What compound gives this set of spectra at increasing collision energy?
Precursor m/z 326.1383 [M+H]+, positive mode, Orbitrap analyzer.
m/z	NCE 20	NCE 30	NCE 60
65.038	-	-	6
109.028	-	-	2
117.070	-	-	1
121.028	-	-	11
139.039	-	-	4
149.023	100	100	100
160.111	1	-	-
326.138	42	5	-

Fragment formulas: 149.023 C8H5O3+; 121.028 C7H5O2+
Chemical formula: C19H19NO4
Annotated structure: CN(CC1Cc2ccccc2CO1)C(=O)c1ccc2c(c1)OCO2
